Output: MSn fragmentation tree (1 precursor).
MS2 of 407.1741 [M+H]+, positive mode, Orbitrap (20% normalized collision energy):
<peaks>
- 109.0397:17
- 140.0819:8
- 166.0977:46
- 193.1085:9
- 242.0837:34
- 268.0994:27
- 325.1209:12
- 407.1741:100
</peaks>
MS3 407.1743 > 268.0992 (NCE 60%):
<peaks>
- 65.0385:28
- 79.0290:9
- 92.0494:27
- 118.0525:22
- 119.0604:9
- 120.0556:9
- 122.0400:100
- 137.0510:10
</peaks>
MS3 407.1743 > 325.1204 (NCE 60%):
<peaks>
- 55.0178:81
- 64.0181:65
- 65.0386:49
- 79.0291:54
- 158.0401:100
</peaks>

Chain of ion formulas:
C20H20FN8O+ -(C6H9N3O)-> C14H11FN5+
C20H20FN8O+ -(C4H6N2)-> C16H14FN6O+
Assigned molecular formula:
C20H19FN8O
Please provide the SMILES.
CN(C(=O)c1ccn(C)n1)C1CN(c2ccc3nnc(-c4cccc(F)c4)n3n2)C1
